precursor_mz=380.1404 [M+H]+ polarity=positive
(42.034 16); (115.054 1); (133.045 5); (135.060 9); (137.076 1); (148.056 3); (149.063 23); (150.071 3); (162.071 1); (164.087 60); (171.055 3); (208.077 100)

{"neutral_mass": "379.1332", "formula": "C21H18FN3O3", "fragments": "208.077 C11H11FNO2+, 171.055 C10H7N2O+, 164.087 C10H11FN+, 149.063 C9H8FN+, 148.056 C9H7FN+, 135.060 C9H8F+, 133.045 C9H6F+, 42.034 C2H4N+", "smiles": "COC(=O)N1CCc2ccc(F)cc2C1C(=O)Nc1cccc2cccnc12", "instrument": "Orbitrap ID-X", "collision_energy": "60% (normalized)"}
